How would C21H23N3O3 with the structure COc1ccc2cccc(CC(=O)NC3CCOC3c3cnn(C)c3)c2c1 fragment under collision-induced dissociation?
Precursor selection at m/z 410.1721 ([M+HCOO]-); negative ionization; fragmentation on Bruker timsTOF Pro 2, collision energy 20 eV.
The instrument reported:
> 30 %: 171.082 [C12H11O-] 364.164 [C21H22N3O3-] | 5–30 %: 171.078 364.175
Ion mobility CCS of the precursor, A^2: 195.0
